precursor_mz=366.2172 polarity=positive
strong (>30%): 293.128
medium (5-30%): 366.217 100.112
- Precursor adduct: [M+H]+
- Neutral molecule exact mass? 365.2103
- Formulas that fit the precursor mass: C14H28F5N3O2 (-0.7 ppm), C22H27N3O2 (-1.1 ppm), C17H28ClN7 (+1.2 ppm), C14H29ClFN7O (-1.9 ppm), C15H27N9S (-3.0 ppm); 17 CHNOPSFCl formulas within 5 ppm
- Give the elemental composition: C22H27N3O2
- For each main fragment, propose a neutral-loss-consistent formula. 293.128 C18H17N2O2+, 100.112 C6H14N+
- How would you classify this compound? Organoheterocyclic compounds > Diazanaphthalenes > Benzodiazines
- Identify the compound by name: Caroverine
- Give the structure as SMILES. CCN(CC)CCn1c(=O)c(Cc2ccc(OC)cc2)nc2ccccc21
- Instrument: Orbitrap ID-X
- Which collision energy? 20% (normalized)
